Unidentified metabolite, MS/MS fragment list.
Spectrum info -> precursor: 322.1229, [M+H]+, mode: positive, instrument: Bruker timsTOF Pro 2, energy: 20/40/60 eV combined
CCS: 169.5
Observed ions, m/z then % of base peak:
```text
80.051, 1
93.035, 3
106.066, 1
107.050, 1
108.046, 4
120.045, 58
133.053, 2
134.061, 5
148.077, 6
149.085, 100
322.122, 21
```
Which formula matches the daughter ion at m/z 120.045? C7H6NO+. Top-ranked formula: C15H19N3O3S. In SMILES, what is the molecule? O1c2ccccc2N(S(=O)(=O)c2c[nH]c(C(C)C)n2)CC1C.
